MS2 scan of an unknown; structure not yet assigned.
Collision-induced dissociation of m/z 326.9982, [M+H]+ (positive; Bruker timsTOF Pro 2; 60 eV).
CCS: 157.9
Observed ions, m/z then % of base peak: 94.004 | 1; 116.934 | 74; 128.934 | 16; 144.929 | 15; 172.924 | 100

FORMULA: C12H11BrN2O4
SMILES: O=C1CC(N(C(=O)c2occc2Br)C2CC2)C(=O)N1
